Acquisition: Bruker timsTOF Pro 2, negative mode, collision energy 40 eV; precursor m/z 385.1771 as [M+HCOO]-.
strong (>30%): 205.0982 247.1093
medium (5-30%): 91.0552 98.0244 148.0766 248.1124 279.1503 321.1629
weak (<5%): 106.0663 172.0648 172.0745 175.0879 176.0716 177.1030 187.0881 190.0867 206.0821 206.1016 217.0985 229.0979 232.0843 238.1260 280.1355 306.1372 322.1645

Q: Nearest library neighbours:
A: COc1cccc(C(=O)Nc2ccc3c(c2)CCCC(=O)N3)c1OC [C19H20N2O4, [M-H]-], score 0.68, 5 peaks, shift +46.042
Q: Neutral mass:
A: 340.1787
Q: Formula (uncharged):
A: C20H24N2O3
Q: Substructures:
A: amide, alcohol, benzene ring
Q: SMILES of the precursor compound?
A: CC(=O)Nc1ccc(C)c(C(=O)NC(C)C(O)Cc2ccccc2)c1
Q: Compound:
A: 5-acetamido-N-(3-hydroxy-4-phenylbutan-2-yl)-2-methylbenzamide
